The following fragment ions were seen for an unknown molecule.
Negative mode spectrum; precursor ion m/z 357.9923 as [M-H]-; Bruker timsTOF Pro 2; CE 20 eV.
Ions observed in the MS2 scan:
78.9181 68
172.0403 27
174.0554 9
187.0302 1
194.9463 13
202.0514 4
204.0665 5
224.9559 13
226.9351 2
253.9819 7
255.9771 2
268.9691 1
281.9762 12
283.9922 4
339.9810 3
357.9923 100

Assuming [M-H]-, what neutral mass results? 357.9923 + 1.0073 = 358.9996 Da.
Elemental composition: C13H14BrNO6, -2.4 ppm, RDBE 7.
The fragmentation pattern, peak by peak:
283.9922 C11H11BrNO3-, loss of C2H2O3
281.9762 C11H9BrNO3-, loss of C2H4O3
253.9819 C10H9BrNO2-, loss of C3H4O4
204.0665 C11H10NO3-, loss of C2H3BrO3
202.0514 C11H8NO3-, loss of C2H5BrO3
194.9463 C8H4BrO-, loss of C5H9NO5
174.0554 C10H8NO2-, loss of C3H5BrO4
172.0403 C10H6NO2-, loss of C3H7BrO4
78.9181 Br-, loss of C13H13NO6; bromide
Pieces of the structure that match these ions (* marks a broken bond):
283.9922 *CCN(C*)C(=O)c1cc(Br)c2c(c1)OCO2
281.9762 *CCN(C*)C(=O)c1cc(Br)c2c(c1)OCO2
The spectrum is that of 2-[1-(7-bromo-1,3-dioxaindan-5-yl)-N-(2-methoxyethyl)formamido]acetic acid, C13H14BrNO6, SMILES COCCN(CC(=O)O)C(=O)c1cc(Br)c2c(c1)OCO2.
